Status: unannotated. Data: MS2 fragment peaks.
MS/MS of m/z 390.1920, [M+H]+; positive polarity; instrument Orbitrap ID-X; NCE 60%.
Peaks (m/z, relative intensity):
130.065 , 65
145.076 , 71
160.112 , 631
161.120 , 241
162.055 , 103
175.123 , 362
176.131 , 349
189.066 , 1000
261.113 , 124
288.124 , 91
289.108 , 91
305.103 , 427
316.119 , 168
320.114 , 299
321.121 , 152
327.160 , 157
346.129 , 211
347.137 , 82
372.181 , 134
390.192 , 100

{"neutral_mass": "389.1852", "neutral_losses": "C5H11N (piperidine) to 305.103", "formula": "C22H23N5O2", "smiles": "O=C(O)c1cccc(Nc2ccnc(Nc3ccc(N4CCCCC4)cc3)n2)c1"}
